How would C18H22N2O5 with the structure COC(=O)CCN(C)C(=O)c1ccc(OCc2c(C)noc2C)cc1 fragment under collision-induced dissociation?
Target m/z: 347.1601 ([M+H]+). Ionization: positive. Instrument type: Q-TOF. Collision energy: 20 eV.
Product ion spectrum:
**Major [above 30% of base peak]** 121.0293 [C7H5O2+]
**Moderate [5-30%]** 230.0817 [C13H12NO3+]	110.0610 [C6H8NO+]
**Minor [below 5%]** 347.1607 [C18H23N2O5+]
CCS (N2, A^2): 190.0
